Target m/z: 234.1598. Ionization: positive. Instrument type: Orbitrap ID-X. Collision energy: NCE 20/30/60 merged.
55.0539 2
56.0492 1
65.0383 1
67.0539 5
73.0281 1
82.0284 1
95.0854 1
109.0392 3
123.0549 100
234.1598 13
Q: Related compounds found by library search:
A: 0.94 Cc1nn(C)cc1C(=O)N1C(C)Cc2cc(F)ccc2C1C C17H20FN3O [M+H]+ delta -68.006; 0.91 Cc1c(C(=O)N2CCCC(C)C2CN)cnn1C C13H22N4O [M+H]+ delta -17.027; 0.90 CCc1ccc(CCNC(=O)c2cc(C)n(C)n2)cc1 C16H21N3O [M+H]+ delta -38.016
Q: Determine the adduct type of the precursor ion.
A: [M+H-H2O]+
Q: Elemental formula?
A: C13H21N3O2
Q: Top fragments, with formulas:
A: 123.0549 C6H7N2O+; 67.0539 C5H7+
Q: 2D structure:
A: Cc1c(C(=O)N2CCCC(C)(O)CC2)cnn1C
